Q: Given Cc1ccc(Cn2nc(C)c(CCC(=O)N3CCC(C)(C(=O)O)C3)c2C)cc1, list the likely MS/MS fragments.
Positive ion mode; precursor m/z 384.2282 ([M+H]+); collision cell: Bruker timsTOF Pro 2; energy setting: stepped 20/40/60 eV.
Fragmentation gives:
MAJOR (30-100%): 105.070 [C8H9+] / 384.229 [C22H30N3O3+]
MODERATE (5-30%): 77.040 [C6H5+] / 79.055 [C6H7+] / 103.055 [C8H7+]
MINOR (0-5%): 109.077 [C6H9N2+] / 213.139 [C14H17N2+] / 280.166 [C14H22N3O3+]
